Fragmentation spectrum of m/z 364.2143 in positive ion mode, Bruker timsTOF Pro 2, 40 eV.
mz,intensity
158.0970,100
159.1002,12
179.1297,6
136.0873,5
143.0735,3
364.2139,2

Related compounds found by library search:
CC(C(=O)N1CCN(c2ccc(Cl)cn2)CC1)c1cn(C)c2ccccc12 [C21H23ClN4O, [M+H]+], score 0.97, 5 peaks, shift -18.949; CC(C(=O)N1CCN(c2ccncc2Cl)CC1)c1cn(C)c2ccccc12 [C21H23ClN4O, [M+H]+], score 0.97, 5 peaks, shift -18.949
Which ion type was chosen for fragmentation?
[M+H]+
Formula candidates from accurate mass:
C21H25N5O (+3.1 ppm), C13H29N7O3S (+4.9 ppm), C12H28F3N5O4 (-6.4 ppm); 29 CHNOPSFCl formulas within 10 ppm
Top-ranked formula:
C21H25N5O
Interpreted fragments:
179.1297 C9H15N4+, 158.0970 C11H12N+, 143.0735 C10H9N+, 136.0873 C7H10N3+
2D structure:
Cc1nccc(N2CCN(C(=O)C(C)c3cn(C)c4ccccc34)CC2)n1
